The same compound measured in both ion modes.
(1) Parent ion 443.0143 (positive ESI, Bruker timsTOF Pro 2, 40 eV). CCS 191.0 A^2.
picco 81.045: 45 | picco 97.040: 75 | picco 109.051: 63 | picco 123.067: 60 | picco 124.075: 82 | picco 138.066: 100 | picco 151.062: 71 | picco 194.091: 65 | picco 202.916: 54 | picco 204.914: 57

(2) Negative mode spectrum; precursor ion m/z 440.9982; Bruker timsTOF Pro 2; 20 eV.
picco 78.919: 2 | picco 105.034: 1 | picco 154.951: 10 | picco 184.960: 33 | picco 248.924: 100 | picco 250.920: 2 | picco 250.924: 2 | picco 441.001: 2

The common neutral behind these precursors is 442.0070 from 443.0143 as [M+H]+; 442.0055 from 440.9982 as [M-H]-.
What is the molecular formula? C14H15BrN6O4S
What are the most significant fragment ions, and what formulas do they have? from the [M+H]+ precursor, 202.916 C6H4BrOS+; 109.051 C4H5N4+; 97.040 C4H5N2O+; 81.045 C4H5N2+
Inferred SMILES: COc1ccc(Br)cc1S(=O)(=O)Nc1nnn(Cc2noc(C)n2)c1C
